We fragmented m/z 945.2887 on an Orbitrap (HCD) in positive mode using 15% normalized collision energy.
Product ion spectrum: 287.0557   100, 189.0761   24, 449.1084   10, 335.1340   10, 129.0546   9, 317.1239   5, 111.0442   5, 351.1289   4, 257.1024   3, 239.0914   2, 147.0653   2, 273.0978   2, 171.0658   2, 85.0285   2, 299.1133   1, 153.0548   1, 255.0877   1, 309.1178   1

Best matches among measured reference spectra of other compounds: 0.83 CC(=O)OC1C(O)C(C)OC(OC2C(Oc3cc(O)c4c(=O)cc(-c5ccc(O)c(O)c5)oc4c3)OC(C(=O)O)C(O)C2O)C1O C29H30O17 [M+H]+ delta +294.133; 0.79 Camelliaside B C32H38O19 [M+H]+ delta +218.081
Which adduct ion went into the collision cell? [M+H]+
Mass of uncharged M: 944.2798
Neutral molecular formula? C41H52O25
Class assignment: Phenylpropanoids and polyketides > Flavonoids > Flavonoid glycosides
Report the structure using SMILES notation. CC(=O)OC1C(C)OC(OC2C(Oc3c(-c4ccc(O)cc4)oc4cc(OC5OC(CO)C(O)C(O)C5O)cc(O)c4c3=O)OC(COC3OC(C)C(O)C(O)C3O)C(O)C2O)C(O)C1O
